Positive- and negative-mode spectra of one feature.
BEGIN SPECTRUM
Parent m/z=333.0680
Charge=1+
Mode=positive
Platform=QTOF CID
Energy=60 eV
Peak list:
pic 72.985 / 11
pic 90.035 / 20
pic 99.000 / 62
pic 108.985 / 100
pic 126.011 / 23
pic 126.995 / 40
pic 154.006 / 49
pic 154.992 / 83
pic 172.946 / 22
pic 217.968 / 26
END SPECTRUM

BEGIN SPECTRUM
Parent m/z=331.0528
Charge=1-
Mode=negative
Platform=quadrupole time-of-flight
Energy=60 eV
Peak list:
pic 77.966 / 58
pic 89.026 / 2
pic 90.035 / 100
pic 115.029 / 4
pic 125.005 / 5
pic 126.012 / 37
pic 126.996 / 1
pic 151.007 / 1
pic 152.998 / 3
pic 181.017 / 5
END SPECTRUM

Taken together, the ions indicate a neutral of 332.0607 from 333.0680 as [M+H]+; 332.0601 from 331.0528 as [M-H]-.
1. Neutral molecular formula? C13H17ClN2O4S
2. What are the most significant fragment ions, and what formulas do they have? from the [M-H]- precursor, 126.012 C6H5ClN-; 77.966 NO2S-
3. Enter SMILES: NS(=O)(=O)c1ccc(C(=O)NCC2CCCOC2)cc1Cl
